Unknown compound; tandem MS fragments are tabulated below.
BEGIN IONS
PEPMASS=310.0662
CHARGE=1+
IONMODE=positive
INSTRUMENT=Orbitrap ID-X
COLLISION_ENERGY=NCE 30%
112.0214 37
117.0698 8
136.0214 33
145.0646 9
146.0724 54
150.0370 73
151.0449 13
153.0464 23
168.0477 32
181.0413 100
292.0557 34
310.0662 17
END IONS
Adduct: [M+H]+
Neutral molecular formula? C15H16ClNO2S
Annotation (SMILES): Cc1cc(OCC(O)CSc2ccccn2)ccc1Cl
